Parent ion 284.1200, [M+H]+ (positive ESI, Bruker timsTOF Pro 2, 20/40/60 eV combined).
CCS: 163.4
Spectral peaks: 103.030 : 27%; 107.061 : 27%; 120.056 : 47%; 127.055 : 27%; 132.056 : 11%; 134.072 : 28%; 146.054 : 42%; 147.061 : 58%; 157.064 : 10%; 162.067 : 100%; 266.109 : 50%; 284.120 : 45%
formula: C16H14FN3O
smiles: N#Cc1cccnc1N1CC(O)CC1c1cccc(F)c1
